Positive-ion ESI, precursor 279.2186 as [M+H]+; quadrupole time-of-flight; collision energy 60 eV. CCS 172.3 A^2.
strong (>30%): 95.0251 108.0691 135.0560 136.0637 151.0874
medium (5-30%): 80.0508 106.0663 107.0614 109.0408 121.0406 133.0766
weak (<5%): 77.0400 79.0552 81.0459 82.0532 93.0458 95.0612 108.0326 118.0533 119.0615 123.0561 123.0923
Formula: C15H26N4O
Name: 3-tert-butyl-N-[2-cyclopropyl-2-(dimethylamino)ethyl]-1H-pyrazole-4-carboxamide
Smiles: CN(C)C(CNC(=O)c1c[nH]nc1C(C)(C)C)C1CC1
